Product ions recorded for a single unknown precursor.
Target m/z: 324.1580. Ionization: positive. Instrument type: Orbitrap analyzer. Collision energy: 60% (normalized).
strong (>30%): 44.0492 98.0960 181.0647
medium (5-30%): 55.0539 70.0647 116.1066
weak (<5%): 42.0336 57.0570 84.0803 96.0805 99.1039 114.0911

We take [M+H]+, so the intact neutral weighs 324.1580 - 1.0073 = 323.1507 Da.
formula_candidates=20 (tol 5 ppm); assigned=C20H21NO3; error=-4.4 ppm; rdbe=11
Main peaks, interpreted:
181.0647 C13H9O+, loss of C7H13NO2
116.1066 C6H14NO+, loss of C14H8O2
98.0960 C6H12N+, loss of C14H10O3
70.0647 C4H8N+, loss of C16H14O3
55.0539 C4H7+, loss of C16H15NO3
44.0492 C2H6N+, loss of C18H16O3
Each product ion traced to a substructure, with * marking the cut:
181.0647 *C1c2ccccc2Oc2ccccc21
116.1066 *OC1CCN(C)CC1
98.0960 *C1CCN(C)CC1
Structure: CN1CCC(OC(=O)C2c3ccccc3Oc3ccccc32)CC1 (C20H21NO3).
